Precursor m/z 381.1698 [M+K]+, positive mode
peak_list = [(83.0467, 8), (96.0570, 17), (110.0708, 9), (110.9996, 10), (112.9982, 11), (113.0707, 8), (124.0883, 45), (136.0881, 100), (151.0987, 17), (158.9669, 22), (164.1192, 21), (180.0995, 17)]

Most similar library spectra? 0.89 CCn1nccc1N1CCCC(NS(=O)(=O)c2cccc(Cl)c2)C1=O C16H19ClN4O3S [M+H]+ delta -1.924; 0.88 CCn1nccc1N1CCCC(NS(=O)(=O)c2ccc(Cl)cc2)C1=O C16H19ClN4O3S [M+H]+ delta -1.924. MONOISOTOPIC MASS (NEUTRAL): 342.2056. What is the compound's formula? C19H26N4O2. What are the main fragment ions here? 151.0987 C7H11N4+, 136.0881 C7H10N3+, 124.0883 C6H10N3+, 113.0707 C5H9N2O+, 110.0708 C5H8N3+, 96.0570 C4H6N3+. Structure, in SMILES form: COCCc1cc(NC(=O)NCC2(C)Cc3ccccc3C2)n(C)n1. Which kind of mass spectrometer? Bruker timsTOF Pro 2. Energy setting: 20/40/60 eV combined. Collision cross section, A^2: 191.9.
